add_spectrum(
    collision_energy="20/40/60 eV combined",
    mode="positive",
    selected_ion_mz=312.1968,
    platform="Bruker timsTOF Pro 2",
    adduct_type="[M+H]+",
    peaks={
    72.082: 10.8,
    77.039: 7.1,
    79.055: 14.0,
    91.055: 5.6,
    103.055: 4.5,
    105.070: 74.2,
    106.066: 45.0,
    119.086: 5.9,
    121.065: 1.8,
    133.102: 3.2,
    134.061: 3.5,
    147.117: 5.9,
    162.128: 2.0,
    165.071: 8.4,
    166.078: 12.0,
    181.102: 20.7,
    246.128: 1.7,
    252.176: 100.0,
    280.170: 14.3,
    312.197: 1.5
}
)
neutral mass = 311.1885
precursor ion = C20H26NO2+
fragments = 280.170 C19H22NO+; 252.176 C18H22N+; 119.086 C9H11+; 106.066 C7H8N+; 105.070 C8H9+; 79.055 C6H7+; 77.039 C6H5+; 72.082 C4H10N+
neutral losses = CH4O (methanol) to 280.170
diagnostic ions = 91.055 = benzyl/tropylium; 77.039 = phenyl
formula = C20H25NO2
rdbe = 9
groups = amide; methoxy; benzene ring
smiles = c1cc(C)cc(C(C)(C)CNC(=O)C(OC)c2ccccc2)c1
name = 2-methoxy-N-[2-methyl-2-(3-methylphenyl)propyl]-2-phenylacetamide
